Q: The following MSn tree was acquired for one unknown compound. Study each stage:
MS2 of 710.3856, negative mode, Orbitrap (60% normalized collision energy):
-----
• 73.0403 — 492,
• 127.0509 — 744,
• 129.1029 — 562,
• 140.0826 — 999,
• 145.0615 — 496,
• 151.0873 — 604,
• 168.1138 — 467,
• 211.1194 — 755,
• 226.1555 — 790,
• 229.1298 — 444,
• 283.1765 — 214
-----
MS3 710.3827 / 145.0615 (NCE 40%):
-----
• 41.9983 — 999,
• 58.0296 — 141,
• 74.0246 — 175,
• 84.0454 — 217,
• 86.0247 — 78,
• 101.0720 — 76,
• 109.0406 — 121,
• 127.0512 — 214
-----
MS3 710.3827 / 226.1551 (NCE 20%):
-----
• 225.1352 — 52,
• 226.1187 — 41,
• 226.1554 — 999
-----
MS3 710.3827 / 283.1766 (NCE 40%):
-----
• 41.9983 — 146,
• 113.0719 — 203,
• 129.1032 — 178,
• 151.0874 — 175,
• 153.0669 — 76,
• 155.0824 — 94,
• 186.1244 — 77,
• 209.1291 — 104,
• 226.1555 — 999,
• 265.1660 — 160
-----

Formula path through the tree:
C31H52N9O10-, minus C26H43N7O7 gives C5H9N2O3-
C31H52N9O10-, minus C20H32N6O8 gives C11H20N3O2-
ADDUCT: [M-H]-
FORMULA: C31H53N9O10
NAME: Gplgiagq
SMILES: CCC(C)C(NC(=O)CNC(=O)C(CC(C)C)NC(=O)C1CCCN1C(=O)CN)C(=O)NC(C)C(=O)NCC(=O)NC(CCC(N)=O)C(=O)O
